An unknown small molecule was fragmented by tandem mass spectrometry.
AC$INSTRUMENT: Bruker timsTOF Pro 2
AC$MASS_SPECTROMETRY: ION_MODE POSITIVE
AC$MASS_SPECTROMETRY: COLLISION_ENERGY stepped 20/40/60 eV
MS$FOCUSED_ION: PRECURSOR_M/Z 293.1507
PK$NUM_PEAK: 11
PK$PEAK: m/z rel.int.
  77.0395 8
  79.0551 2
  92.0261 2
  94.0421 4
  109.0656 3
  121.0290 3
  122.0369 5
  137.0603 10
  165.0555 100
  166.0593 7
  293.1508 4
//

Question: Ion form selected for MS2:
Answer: [M+H]+
Question: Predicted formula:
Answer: C15H20N2O4
Question: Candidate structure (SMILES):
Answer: O=C(N)C1CCN(C(=O)c2ccc(OC)c(OC)c2)CC1
